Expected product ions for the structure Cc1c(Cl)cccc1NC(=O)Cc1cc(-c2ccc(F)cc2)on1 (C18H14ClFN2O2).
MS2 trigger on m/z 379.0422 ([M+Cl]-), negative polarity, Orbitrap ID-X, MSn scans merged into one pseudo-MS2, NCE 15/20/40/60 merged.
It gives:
44.9977; 2
121.0452; 12
146.0406; 3
148.0327; 2
148.0561; 7
175.0431; 11
176.0515; 59
343.0654; 100
379.0409; 2
